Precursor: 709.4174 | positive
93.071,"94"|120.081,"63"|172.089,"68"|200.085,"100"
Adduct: [2M+H]+. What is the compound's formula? C20H26N4O2. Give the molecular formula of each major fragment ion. 120.081 C8H10N+, 93.071 C7H9+. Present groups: amide; aniline nitrogen; benzene ring; pyrazole. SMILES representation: Cn1cc(Nc2cccc(C(=O)NC3CCOC4(CCCC4)C3)c2)cn1. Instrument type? Bruker timsTOF Pro 2. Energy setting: 60 eV. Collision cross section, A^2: 272.8.
